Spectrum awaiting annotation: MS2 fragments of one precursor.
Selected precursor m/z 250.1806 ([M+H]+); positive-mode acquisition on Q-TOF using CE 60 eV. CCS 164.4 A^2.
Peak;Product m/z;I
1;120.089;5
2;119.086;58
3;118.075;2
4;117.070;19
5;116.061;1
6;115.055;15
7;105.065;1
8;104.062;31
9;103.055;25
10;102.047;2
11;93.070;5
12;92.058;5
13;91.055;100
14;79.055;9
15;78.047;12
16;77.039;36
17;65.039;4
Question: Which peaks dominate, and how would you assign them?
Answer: 119.086 C9H11+, 91.055 C7H7+, 77.039 C6H5+
Question: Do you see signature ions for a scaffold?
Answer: 91.055 = benzyl/tropylium, 77.039 = phenyl
Question: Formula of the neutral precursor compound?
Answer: C15H23NO2
Question: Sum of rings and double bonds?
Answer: 5
Question: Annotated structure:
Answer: Cc1ccc(CNCC2(O)CCOCC2)c(C)c1
